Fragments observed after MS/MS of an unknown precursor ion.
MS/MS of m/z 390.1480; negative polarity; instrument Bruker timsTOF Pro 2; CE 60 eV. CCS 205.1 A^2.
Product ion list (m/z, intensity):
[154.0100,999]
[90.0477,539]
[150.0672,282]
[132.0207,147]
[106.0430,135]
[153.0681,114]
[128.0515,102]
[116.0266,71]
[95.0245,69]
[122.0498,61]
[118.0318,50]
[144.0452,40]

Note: [M-H]- assumed; M = 390.1480 + 1.0073 = 391.1553 Da.
Mass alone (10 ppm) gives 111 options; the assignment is C19H25N3O4S, error -3.3 ppm, RDBE 9.
Fragment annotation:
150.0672 C7H8N3O-, loss of C12H16O3S
132.0207 C6H2N3O-, loss of C13H22O3S
128.0515 C9H6N-, loss of C10H18N2O4S
122.0498 C6H6N2O-, loss of C13H18NO3S
116.0266 C6H2N3-, loss of C13H22O4S
95.0245 C4H3N2O-, loss of C15H21NO3S
90.0477 C7H6-, loss of C12H18N3O4S
Conclusion: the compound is Cc1noc(C2CCCN(C(=O)Cc3ccc(S(=O)(=O)C(C)C)cc3)C2)n1, formula C19H25N3O4S.
